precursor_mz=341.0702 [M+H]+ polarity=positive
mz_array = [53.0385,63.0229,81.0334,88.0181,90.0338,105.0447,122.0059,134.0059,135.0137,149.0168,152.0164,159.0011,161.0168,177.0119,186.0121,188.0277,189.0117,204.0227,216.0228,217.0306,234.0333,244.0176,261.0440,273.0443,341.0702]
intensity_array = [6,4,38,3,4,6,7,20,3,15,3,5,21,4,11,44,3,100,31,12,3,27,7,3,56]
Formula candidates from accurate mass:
C16H12N4O3S (-0.3 ppm), C16H18ClO4P (-0.6 ppm), C16H10ClFN6 (-3.0 ppm), C13H19ClFO5P (-3.9 ppm), C11H7F3N8O2 (-4.4 ppm); 55 CHNOPSFCl formulas within 5 ppm
Q: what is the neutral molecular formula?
C16H12N4O3S
How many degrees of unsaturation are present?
13
SMILES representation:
O=C(Cn1cnc2c(sc3ncccc32)c1=O)NCc1ccco1
Instrument:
Orbitrap ID-X, MSn scans merged into one pseudo-MS2
CE:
merged NCE 20/40/45/60
